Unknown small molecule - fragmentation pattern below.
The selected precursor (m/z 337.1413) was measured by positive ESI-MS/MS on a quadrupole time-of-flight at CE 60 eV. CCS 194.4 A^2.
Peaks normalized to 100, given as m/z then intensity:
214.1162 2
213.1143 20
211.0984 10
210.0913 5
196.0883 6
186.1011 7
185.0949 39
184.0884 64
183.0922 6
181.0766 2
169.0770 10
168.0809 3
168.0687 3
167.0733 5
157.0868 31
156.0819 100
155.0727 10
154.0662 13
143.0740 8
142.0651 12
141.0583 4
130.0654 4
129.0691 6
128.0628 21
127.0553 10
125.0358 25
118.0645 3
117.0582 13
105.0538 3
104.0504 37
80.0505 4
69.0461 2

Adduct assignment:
[M+H]+
Candidate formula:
C17H16N6O2
Which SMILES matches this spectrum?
n1(C)cc(C(=O)N2CCc3nnc(-c4ccncc4)cc3C2)[nH]c1=O
Assigned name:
1-methyl-4-[3-(pyridin-4-yl)-5H,6H,7H,8H-pyrido[4,3-c]pyridazine-6-carbonyl]-2,3-dihydro-1H-imidazol-2-one
